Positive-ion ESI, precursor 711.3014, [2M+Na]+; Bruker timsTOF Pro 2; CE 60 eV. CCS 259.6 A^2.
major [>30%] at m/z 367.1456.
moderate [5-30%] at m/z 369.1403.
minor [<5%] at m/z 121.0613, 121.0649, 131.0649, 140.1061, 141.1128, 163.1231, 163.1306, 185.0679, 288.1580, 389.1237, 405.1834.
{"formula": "C16H25FN2O3S", "smiles": "CC(C)CN(CC(C)C)C(=O)c1ccc(F)c(NS(C)(=O)=O)c1"}
